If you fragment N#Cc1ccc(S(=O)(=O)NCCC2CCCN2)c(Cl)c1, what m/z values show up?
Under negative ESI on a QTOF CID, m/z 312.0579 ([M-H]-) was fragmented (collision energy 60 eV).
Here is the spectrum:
(88.019, 0.09); (102.035, 0.11); (115.030, 1.00); (116.050, 0.07); (117.046, 0.11); (118.029, 0.05); (141.045, 0.03); (151.006, 0.31)
